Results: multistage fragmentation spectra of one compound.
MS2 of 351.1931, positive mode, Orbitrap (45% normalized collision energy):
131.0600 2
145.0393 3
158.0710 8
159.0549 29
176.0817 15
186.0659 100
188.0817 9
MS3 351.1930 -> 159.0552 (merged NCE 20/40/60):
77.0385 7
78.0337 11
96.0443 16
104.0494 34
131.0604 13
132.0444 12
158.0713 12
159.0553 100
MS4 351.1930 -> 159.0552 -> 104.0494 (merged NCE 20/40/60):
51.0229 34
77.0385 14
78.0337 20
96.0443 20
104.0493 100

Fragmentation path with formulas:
C19H23N6O+ -(C10H16N4)-> C9H7N2O+ -(C2HNO)-> C7H6N+
Question: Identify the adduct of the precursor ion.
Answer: [M+H]+
Question: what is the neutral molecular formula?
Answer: C19H22N6O
Question: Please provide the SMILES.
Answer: Cn1cc(-c2ncccc2C(=O)N2CCC(c3ccnn3C)CC2)cn1
